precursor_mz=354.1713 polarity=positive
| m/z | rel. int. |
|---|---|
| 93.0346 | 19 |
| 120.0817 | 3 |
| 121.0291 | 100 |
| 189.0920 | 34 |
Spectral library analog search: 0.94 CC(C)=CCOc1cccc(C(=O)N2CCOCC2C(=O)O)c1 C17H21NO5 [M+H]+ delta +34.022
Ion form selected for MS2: [M+H]+
Give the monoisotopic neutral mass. 353.1627
Possible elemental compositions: C21H23NO4 (+3.7 ppm), C13H27N3O6S (+5.6 ppm), C16H23F4NO3 (+7.4 ppm), C16H32ClNOS2 (+7.5 ppm), C14H28FN3O2S2 (+9.4 ppm); 50 CHNOPSFCl formulas within 10 ppm
Composition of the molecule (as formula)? C21H23NO4
Telltale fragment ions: 120.0817 = phenylalanine immonium
Give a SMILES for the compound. O=C(NC(Cc1ccccc1)C(=O)O)c1cccc(OC2CCCC2)c1
MS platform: Bruker timsTOF Pro 2
Which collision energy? 40 eV
CCS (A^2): 188.0
